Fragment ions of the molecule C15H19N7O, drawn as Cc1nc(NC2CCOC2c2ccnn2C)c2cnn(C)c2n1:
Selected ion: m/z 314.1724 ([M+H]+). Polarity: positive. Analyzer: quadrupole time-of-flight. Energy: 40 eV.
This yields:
#1 95.061 : 60
#2 121.076 : 27
#3 122.073 : 20
#4 123.057 : 52
#5 123.092 : 31
#6 133.076 : 33
#7 147.067 : 40
#8 151.087 : 100
#9 164.094 : 70
#10 243.136 : 20
#11 284.163 : 18
#12 296.163 : 25
CCS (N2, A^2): 174.3
